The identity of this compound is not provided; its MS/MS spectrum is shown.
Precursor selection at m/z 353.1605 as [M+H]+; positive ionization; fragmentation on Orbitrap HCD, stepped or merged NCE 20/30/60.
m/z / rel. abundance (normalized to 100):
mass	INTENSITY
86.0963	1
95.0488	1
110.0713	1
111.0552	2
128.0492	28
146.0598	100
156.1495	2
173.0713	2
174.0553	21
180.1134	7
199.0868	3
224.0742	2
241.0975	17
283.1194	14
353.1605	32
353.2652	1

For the [M+H]+ case the neutral comes to 353.1605 - 1.0073 = 352.1532 Da.
Of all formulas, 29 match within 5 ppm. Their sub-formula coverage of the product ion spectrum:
C19H20N4O3 -0.9 ppm, 99%
C14H21ClN8O +1.5 ppm, 99%
C13H21N8O2P +2.0 ppm, 99%
C12H20N10OS -2.8 ppm, 99%
C12H17FN10O2 +3.5 ppm, 99%
Rather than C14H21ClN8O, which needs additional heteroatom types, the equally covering C19H20N4O3 is selected (-0.9 ppm, RDBE 12).
Main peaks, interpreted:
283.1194 C15H15N4O2+, loss of C4H6O
241.0975 C14H13N2O2+, loss of C5H8N2O
180.1134 C9H14N3O+, loss of C10H7NO2
128.0492 C9H6N+, loss of C10H15N3O3
Annotation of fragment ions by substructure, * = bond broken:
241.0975 *C1CN(C(=O)c2ccc3ccccc3n2)CCO1
128.0492 *c1ccc2ccccc2n1
Annotation: CC(C)c1nc(C2CN(C(=O)c3ccc4ccccc4n3)CCO2)no1, C19H20N4O3
